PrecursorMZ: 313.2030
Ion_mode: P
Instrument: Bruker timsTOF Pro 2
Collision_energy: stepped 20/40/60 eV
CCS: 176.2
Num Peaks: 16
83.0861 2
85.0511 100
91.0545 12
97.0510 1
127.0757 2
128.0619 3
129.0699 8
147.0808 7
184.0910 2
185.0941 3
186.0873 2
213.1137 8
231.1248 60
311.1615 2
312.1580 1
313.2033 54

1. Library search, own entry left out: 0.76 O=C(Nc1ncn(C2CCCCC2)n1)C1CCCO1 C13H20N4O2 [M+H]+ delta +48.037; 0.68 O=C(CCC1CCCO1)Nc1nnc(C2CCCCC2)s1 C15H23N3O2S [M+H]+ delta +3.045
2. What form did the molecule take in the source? [M+H]+
3. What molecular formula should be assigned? C18H24N4O
4. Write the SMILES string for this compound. n1cn(C2CCCCC2)nc1NC(=O)CCCc1ccccc1
